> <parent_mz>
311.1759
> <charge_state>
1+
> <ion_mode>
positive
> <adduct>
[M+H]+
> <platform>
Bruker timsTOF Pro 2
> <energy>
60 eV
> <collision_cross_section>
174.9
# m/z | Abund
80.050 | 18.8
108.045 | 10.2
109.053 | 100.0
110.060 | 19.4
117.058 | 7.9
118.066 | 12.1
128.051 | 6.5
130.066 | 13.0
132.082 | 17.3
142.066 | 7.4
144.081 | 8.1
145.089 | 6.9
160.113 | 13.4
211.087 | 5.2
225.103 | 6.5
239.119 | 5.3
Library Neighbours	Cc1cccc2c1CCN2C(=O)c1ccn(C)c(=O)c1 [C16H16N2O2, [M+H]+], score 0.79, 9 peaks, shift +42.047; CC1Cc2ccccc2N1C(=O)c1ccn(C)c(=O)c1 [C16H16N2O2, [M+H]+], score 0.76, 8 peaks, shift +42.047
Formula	C19H22N2O2
Precursor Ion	C19H23N2O2+
Fragments	160.113 C11H14N+, 132.082 C9H10N+, 110.060 C6H8NO+, 109.053 C6H7NO+, 80.050 C5H6N+
Groups	amide; benzene ring; pyridine
Smiles	Cn1ccc(C(=O)N2CCCC(C)(C)c3ccccc32)cc1=O
